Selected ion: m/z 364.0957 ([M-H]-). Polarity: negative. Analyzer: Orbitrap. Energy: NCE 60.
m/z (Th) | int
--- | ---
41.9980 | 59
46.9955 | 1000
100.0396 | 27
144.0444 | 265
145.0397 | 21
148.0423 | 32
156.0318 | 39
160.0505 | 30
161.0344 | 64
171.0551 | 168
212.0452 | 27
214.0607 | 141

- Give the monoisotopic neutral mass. 365.1045
- Formula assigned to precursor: C16H18N3O5S-
- Which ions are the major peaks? 214.0607 C11H8N3O2-, 171.0551 C10H7N2O-, 161.0344 C8H5N2O2-, 148.0423 C5H10NO2S-, 46.9955 CH3S-, 41.9980 CNO-
- What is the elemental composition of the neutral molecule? C16H19N3O5S
- Structure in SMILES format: CSCCC(NC(=O)C(C)n1c(=O)[nH]c2ccccc2c1=O)C(=O)O
- Identify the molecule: EiM07-17664
